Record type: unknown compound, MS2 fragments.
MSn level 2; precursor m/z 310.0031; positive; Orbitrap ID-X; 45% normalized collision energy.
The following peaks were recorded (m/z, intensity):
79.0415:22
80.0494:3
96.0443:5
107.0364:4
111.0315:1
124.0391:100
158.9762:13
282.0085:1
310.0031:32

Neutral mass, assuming [M+H]+: 310.0031 - 1.0073 = 308.9958 Da.
Formula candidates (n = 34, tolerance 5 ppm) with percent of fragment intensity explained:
C13H9ClNO4P +0.2 ppm, 100%
C14H9Cl2NO3 -0.4 ppm, 100%
C9H8FNO8S +1.2 ppm, 100%
C8H6F2N3O6P -1.3 ppm, 100%
Equal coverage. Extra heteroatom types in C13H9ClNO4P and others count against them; C14H9Cl2NO3 stands (-0.4 ppm, RDBE 10).
Fragments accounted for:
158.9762 C7H5Cl2+, loss of C7H5NO3
124.0391 C6H6NO2+, loss of C8H4Cl2O
107.0364 C6H5NO+, loss of C8H5Cl2O2
96.0443 C5H6NO+, loss of C9H4Cl2O2
79.0415 C5H5N+, loss of C9H5Cl2O3
Bond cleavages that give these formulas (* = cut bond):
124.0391 *OC(=O)c1ccncc1
107.0364 *C(=O)c1ccncc1
79.0415 *c1ccncc1
The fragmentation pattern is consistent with Clc1ccc(C(=O)COC(=O)c2ccncc2)cc1Cl, formula C14H9Cl2NO3.
